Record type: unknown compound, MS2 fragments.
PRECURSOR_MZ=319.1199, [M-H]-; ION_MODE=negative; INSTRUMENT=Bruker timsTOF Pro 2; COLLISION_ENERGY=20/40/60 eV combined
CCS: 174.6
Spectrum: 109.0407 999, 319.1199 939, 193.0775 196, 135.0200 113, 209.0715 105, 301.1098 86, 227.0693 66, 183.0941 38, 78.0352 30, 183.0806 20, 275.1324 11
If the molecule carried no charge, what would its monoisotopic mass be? 320.1273
For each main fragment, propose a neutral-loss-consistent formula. 301.1098 C18H13N4O-; 209.0715 C13H9N2O-; 193.0775 C13H9N2-; 135.0200 C6H3N2O2-; 109.0407 C5H5N2O-
Which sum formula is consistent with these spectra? C18H16N4O2
Structural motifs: amide; phenol; aniline nitrogen; benzene ring; pyridine
Best-matching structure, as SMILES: O=C(Nc1ncccc1O)c1ccccc1NCc1cccnc1
Name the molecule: N-(3-hydroxypyridin-2-yl)-2-{[(pyridin-3-yl)methyl]amino}benzamide
